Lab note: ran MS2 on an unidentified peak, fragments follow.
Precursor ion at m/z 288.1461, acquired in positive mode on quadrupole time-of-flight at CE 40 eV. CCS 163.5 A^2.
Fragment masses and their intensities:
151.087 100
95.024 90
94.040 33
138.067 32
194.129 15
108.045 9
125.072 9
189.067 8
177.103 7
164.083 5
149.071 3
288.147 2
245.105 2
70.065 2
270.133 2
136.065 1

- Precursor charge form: [M+H]+
- Which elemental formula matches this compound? C14H17N5O2
- Which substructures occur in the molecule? amide, methoxy, aniline nitrogen, pyridine, piperazine, pyrazole
- What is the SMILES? COc1ccnc(N2CCN(C(=O)c3cc[nH]n3)CC2)c1
- Annotated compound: 1-(4-methoxypyridin-2-yl)-4-(1H-pyrazole-3-carbonyl)piperazine
